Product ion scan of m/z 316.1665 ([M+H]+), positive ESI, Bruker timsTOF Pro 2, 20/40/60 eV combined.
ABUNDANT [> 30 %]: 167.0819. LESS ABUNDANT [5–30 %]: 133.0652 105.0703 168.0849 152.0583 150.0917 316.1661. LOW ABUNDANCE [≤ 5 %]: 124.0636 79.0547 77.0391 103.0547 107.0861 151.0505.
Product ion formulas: 167.0819 C8H11N2O2+, 152.0583 C7H8N2O2+, 150.0917 C9H12NO+, 133.0652 C9H9O+, 105.0703 C8H9+. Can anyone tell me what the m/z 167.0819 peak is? C8H11N2O2+. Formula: C17H21N3O3. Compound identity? N-[2-(5-methoxy-6-oxo-1,6-dihydropyrimidin-2-yl)propan-2-yl]-3,5-dimethylbenzamide. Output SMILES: COc1cnc(C(C)(C)NC(=O)c2cc(C)cc(C)c2)[nH]c1=O.
